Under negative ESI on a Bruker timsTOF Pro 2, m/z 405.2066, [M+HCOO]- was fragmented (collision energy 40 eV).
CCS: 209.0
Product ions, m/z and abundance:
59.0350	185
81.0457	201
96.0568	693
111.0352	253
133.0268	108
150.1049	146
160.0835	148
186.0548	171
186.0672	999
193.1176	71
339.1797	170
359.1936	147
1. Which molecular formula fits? C18H25FN6O
2. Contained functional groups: aniline nitrogen; urea; pyridine; pyrrolidine; imidazole; aryl fluoride
3. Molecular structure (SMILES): CC(C)Cn1ccnc1CNC(=O)NC1CCN(c2ncccc2F)C1
